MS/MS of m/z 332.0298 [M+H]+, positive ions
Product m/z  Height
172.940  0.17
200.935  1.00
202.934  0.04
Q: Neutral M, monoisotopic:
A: 331.0219
Q: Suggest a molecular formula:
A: C13H15BrFNO3
Q: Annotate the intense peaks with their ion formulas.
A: 200.935 C7H3BrFO+; 172.940 C6H3BrF+
Q: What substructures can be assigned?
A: ester, amide, methoxy, benzene ring, aryl fluoride, aryl bromide
Q: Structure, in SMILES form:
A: CC(CC)(NC(=O)c1cc(F)ccc1Br)C(=O)OC
Q: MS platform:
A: Bruker timsTOF Pro 2
Q: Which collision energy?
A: 40 eV
Q: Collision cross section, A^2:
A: 158.8
